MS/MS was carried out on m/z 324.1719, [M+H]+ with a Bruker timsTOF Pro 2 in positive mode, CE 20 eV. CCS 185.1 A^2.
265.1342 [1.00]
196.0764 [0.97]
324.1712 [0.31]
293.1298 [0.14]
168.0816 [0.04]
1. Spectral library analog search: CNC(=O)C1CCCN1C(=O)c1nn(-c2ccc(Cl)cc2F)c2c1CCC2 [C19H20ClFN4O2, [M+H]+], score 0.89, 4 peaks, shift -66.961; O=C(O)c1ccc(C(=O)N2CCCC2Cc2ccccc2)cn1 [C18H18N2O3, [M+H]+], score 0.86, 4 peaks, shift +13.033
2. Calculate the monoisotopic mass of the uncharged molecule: 323.1634
3. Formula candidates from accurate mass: C13H23F2N3O4 (-3.2 ppm), C19H21N3O2 (+3.9 ppm), C16H25N3O2S (-6.6 ppm), C12H18FN9O (+8.6 ppm); 26 CHNOPSFCl formulas within 10 ppm
4. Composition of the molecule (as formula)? C19H21N3O2
5. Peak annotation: 293.1298 C18H17N2O2+, 265.1342 C17H17N2O+, 196.0764 C13H10NO+, 168.0816 C12H10N+
6. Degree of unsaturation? 11
7. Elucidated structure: CNC(=O)C1CCCN1C(=O)c1cncc(-c2ccc(C)cc2)c1
